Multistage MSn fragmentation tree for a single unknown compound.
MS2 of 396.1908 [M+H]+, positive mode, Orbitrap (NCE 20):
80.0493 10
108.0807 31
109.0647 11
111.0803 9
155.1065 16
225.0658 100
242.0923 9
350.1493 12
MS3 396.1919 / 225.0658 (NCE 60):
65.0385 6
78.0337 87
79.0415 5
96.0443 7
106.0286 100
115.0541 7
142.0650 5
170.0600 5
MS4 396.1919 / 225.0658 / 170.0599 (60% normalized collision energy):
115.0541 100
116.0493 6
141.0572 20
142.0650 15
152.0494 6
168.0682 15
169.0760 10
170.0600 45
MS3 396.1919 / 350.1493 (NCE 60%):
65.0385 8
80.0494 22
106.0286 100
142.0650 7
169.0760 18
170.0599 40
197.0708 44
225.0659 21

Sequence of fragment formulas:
C22H26N3O4+, minus C9H17NO2 gives C13H9N2O2+, minus C2HNO gives C11H8NO+
C22H26N3O4+, minus C2H6O gives C20H20N3O3+
- Deduce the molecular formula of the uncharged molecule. C22H25N3O4
- Write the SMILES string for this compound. CCOC1CC(NC(=O)c2cccc(NC(=O)c3cccnc3)c2)C12CCCO2
